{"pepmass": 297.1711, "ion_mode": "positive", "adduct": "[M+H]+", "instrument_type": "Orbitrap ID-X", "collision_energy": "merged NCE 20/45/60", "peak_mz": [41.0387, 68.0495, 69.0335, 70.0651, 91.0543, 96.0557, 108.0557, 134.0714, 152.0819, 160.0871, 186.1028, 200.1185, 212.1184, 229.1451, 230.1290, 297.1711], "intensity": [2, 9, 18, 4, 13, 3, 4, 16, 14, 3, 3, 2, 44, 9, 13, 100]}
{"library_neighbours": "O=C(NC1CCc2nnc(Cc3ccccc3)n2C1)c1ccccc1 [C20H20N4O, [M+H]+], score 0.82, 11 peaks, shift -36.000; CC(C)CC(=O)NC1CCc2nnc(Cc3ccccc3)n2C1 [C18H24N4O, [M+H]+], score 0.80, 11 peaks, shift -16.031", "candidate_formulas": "C17H20N4O (+0.4 ppm), C9H22ClFN8 (-0.6 ppm), C14H21FN4O2 (-3.5 ppm), C12H20F4N4 (+4.8 ppm), C16H24O5 (+4.9 ppm); 9 CHNOPSFCl formulas within 5 ppm", "formula": "C17H20N4O", "smiles": "O=C(NC1CCc2nnc(Cc3ccccc3)n2C1)C1CC1"}
